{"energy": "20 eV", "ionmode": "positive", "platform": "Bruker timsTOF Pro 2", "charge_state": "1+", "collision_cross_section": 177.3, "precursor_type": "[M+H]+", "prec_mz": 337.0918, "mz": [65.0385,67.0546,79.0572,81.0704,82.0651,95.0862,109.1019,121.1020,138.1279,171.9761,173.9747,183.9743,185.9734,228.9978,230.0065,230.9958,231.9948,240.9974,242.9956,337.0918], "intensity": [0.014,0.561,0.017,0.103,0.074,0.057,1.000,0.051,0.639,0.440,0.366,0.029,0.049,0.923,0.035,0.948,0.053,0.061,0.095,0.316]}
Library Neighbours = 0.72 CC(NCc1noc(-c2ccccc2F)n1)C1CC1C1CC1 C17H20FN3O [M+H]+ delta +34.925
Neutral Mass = 336.0837
Formula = C16H21BrN2O
Groups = amide, secondary amine, benzene ring, aryl bromide
Smiles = CC(NCC(=O)Nc1cccc(Br)c1)C1CC1C1CC1
Name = rac-2-({1-[(1R,2S)-[1,1'-bi(cyclopropane)]-2-yl]ethyl}amino)-N-(3-bromophenyl)acetamide
